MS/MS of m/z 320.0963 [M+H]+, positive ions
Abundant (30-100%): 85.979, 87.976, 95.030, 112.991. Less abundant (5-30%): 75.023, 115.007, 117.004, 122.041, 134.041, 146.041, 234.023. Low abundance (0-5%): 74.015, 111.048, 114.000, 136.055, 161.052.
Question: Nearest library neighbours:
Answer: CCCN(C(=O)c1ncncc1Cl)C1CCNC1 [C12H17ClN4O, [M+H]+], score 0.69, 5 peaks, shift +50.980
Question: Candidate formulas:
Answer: C16H15ClFN3O (+0.8 ppm), C13H16ClF2N3O2 (-2.8 ppm), C10H20Cl2FN3O3 (+7.7 ppm), C11H17F4NO3S (+7.8 ppm), C13H19ClFN3OS (-9.8 ppm); 56 CHNOPSFCl formulas within 10 ppm
Question: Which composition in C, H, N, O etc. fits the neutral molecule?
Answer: C16H15ClFN3O
Question: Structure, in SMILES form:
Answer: O=C(c1ncncc1Cl)N(c1ccc(F)cc1)C1CCCC1
Question: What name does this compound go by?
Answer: 5-chloro-N-cyclopentyl-N-(4-fluorophenyl)pyrimidine-4-carboxamide
Question: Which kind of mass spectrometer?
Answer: Bruker timsTOF Pro 2
Question: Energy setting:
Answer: 60 eV
Question: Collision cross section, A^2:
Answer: 167.0
